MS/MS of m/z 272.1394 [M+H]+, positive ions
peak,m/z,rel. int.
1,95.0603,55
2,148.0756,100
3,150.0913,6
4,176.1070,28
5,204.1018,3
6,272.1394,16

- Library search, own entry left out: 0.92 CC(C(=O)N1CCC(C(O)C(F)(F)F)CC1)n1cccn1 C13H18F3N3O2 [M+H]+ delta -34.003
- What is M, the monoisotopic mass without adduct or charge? 271.1321
- Candidate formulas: C15H17N3O2 (+0.2 ppm), C12H21ClF3N (+2.4 ppm), C10H20F3N3S (-3.2 ppm), C10H18ClN7 (+3.3 ppm); 10 CHNOPSFCl formulas within 5 ppm
- What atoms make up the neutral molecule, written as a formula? C15H17N3O2
- rdbe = 9
- Enter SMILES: CC(C(=O)N1CCc2ccc(O)cc2C1)n1cccn1
- Instrument: Orbitrap ID-X
- Energy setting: 30% (normalized)
